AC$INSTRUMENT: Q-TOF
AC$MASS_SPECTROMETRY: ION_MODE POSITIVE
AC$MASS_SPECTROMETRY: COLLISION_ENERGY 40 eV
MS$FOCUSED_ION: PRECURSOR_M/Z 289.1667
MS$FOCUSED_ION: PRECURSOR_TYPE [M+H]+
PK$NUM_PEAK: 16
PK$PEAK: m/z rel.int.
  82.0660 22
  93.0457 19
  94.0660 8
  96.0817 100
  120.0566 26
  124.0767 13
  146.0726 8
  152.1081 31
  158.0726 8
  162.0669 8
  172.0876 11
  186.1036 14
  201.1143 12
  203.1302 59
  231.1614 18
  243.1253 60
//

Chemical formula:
C15H20N4O2
Q: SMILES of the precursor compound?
CCOCC(=O)N1CCC(c2nnc3ccccn23)CC1
